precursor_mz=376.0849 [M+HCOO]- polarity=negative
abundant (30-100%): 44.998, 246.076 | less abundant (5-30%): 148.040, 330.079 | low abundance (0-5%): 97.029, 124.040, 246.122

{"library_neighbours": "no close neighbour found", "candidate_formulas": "C8H16F3N7S2 (+1.9 ppm), C21H9N5 (+2.7 ppm), C17H17NO4S (-3.4 ppm); 35 CHNOPSFCl formulas within 5 ppm", "formula": "C17H17NO4S", "fragments": "330.079 C17H16NO4S-, 246.076 C13H12NO4-, 97.029 C5H5O2-", "rdbe": "10", "smiles": "Cc1cc(C(=O)NCC(O)(c2ccoc2)c2cccs2)c(C)o1", "instrument": "Orbitrap ID-X", "collision_energy": "NCE 20"}
